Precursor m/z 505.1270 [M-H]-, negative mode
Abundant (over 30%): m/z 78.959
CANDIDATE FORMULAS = C24H27O10P (+0.2 ppm), C26H31ClO4S2 (-1.9 ppm), C24H25ClF2N4O2S (-2.4 ppm); 251 CHNOPSFCl formulas within 5 ppm
FORMULA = C24H27O10P
FRAGMENTS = 78.959 O3P-
GROUPS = methoxy, phosphate, benzene ring
NAME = Stafia-1
SMILES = COc1cc(-c2cc(OP(=O)(O)O)cc(-c3cc(OC)c(OC)c(OC)c3)c2)cc(OC)c1OC
INSTRUMENT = Orbitrap ID-X
COLLISION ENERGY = 60% (normalized)
